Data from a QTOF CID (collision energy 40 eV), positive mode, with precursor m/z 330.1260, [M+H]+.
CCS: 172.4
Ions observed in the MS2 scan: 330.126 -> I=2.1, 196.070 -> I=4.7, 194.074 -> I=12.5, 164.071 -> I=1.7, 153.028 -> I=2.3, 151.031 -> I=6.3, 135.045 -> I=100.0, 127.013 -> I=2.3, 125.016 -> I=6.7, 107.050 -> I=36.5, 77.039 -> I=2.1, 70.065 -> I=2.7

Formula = C19H20ClNO2
Smiles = O=C(O)c1ccc(CN2CCCC2Cc2ccccc2Cl)cc1
